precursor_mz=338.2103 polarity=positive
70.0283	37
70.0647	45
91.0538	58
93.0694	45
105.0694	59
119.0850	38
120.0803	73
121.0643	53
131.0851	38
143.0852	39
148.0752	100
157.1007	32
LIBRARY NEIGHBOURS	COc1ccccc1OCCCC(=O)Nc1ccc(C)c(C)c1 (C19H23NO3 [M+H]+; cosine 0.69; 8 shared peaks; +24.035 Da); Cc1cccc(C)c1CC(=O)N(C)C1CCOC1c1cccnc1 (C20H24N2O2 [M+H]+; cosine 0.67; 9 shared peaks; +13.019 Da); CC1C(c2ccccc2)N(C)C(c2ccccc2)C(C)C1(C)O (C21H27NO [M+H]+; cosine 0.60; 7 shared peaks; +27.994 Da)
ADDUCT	[M+H]+
CANDIDATE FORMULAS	C15H32FN3S2 (+2.5 ppm), C22H27NO2 (-3.4 ppm), C18H23N7 (+4.5 ppm); 13 CHNOPSFCl formulas within 5 ppm
FORMULA	C22H27NO2
CLASS	Lipids and lipid-like molecules > Steroids and steroid derivatives > Estrane steroids
SMILES	C#CC1(O)CCC2C3CCC4=Cc5oncc5CC4(C)C3CCC21C
NAME	Danatrol
INSTRUMENT	Orbitrap ID-X
COLLISION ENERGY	NCE 45%
